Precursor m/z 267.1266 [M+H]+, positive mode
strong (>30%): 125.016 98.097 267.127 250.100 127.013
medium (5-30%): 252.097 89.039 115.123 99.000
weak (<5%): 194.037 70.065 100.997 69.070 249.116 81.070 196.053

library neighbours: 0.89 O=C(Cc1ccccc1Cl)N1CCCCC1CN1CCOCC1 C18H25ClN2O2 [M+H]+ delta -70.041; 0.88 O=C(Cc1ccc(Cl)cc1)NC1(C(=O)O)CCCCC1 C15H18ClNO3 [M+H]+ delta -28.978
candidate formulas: C11H22O5S (+2.0 ppm), C14H19ClN2O (+2.8 ppm), C17H15FN2 (-9.8 ppm); 19 CHNOPSFCl formulas within 10 ppm
formula: C14H19ClN2O
fragments: 250.100 C14H17ClNO+, 125.016 C7H6Cl+, 115.123 C6H15N2+, 98.097 C6H12N+, 89.039 C7H5+
smiles: NCC1CCCN(C(=O)Cc2cccc(Cl)c2)C1
name: 1-[3-(aminomethyl)piperidin-1-yl]-2-(3-chlorophenyl)ethan-1-one
instrument: Bruker timsTOF Pro 2
collision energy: stepped 20/40/60 eV
ccs: 159.8
